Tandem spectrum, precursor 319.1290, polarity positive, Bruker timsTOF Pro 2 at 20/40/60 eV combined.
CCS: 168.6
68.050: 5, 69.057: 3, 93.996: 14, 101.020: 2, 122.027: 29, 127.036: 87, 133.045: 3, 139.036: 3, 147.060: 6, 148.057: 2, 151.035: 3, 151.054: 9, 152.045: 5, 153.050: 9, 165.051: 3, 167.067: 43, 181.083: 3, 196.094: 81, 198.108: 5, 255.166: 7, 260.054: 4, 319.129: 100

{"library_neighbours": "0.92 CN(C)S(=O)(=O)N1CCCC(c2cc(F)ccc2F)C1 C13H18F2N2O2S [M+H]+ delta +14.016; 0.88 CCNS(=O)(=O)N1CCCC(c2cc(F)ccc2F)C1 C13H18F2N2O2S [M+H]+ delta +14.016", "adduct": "[M+H]+", "formula": "C14H20F2N2O2S", "precursor_ion": "C14H21F2N2O2S+", "fragments": "196.094 C11H12F2N+, 167.067 C10H9F2+, 152.045 C9H6F2+, 151.054 C4H11N2O2S+, 147.060 C10H8F+, 127.036 C7H5F2+, 122.027 C3H8NO2S+, 93.996 CH4NO2S+", "smiles": "CCN(C)S(=O)(=O)N1CCCC(c2cc(F)ccc2F)C1", "name": "3-(2,5-difluorophenyl)-N-ethyl-N-methylpiperidine-1-sulfonamide"}
